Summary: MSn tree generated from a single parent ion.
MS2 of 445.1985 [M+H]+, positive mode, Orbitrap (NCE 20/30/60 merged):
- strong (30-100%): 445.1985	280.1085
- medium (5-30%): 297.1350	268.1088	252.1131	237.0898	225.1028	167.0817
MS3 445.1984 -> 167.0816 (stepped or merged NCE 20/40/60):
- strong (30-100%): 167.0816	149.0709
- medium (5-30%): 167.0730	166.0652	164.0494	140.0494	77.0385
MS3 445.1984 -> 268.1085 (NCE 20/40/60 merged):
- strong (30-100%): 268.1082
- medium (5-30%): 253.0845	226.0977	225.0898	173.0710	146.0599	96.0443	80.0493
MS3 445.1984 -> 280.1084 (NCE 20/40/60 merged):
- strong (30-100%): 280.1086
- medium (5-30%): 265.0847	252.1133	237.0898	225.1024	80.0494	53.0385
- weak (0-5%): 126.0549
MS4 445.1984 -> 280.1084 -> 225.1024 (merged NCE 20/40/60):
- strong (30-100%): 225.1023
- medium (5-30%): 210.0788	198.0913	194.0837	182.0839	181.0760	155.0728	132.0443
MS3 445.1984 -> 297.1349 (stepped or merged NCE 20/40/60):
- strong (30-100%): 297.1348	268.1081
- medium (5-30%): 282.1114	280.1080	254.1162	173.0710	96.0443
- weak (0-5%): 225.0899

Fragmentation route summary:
C24H25N6O3+ -(C9H11N3O)-> C15H14N3O2+
C24H25N6O3+ -(C8H11N3O)-> C16H14N3O2+ -(C2HNO)-> C14H13N2O+
C24H25N6O3+ -(C8H8N2O)-> C16H17N4O2+
{"formula": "C24H24N6O3", "smiles": "COc1ccc(-c2cc3nc4c(c(=O)n3[nH]2)CN(C(=O)c2n[nH]c3c2CCCC3)CC4)cc1"}
